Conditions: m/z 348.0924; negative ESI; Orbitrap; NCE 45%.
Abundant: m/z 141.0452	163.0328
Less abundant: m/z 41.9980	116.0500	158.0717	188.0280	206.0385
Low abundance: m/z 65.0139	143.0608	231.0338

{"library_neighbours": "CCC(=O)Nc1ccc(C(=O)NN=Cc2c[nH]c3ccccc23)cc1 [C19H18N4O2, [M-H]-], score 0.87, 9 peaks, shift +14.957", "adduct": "[M-H]-", "formula": "C18H15N5OS", "smiles": "s1c(C)ccc1-c1cc(C(=O)NN=Cc2c[nH]c3ccccc23)n[nH]1", "name": "N'-(1H-indol-3-ylmethylene)-3-(5-methyl-2-thienyl)-1H-pyrazole-5-carbohydrazide"}
